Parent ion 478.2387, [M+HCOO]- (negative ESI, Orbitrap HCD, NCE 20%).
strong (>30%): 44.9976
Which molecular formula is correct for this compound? C23H35N3O3S
Substructures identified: amide; tertiary amine; morpholine; thiophene
Give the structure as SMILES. O=C(NCCCN1CCOCC1)C1CCc2sc(C(=O)N3CCCCCC3)cc2C1
Compound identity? 2-(AZEPANE-1-CARBONYL)-N-[3-(MORPHOLIN-4-YL)PROPYL]-4,5,6,7-TETRAHYDRO-1-BENZOTHIOPHENE-5-CARBOXAMIDE
